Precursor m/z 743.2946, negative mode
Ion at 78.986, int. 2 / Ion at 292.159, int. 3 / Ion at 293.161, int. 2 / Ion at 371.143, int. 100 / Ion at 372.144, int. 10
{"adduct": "[2M-H]-", "neutral_mass": "372.1508", "formula": "C20H24N2O3S", "smiles": "C1C(NC(=O)c2ccc(C)c(NS(C)(=O)=O)c2)c2ccccc2C1(C)C", "instrument": "Bruker timsTOF Pro 2", "collision_energy": "60 eV", "ccs": "266.0"}
